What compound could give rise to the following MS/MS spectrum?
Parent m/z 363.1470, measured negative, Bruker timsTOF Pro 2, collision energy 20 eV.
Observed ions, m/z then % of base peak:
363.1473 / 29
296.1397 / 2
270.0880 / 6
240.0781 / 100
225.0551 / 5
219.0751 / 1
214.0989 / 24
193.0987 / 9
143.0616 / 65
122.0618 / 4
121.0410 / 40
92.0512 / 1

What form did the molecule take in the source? [M-H]-. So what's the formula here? C20H20N4O3. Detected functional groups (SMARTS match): amide; methoxy; benzene ring; pyrazole. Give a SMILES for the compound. COc1cccc(NC(=O)CN(C)C(=O)c2cnn(-c3ccccc3)c2)c1.
